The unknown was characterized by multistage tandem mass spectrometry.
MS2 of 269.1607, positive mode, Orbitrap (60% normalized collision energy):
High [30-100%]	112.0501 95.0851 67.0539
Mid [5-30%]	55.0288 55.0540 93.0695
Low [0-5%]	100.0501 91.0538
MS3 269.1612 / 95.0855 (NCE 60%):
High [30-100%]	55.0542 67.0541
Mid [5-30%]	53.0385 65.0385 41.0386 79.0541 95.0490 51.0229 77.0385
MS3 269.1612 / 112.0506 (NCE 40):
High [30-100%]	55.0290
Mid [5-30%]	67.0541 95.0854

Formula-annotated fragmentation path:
C12H21N4O3+, minus C5H10N4O3 gives C7H11+
C12H21N4O3+, minus C8H15NO2 gives C4H6N3O+
Adduct: [M+H]+
Formula: C12H20N4O3
Smiles: Cn1cnn(CC(=O)NCC2(O)CCCCC2)c1=O
